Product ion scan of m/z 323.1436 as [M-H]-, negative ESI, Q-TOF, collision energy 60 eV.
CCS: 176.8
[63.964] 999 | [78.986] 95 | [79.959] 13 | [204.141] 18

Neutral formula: C16H24N2O3S
Assigned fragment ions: 78.986 CH3O2S-; 63.964 O2S-
Proposed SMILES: CC(C)(CNC(=O)N1CCS(=O)(=O)CC1)Cc1ccccc1
